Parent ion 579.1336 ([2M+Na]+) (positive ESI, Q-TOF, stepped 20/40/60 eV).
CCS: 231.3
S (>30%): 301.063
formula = C13H14N2O3S
rdbe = 8
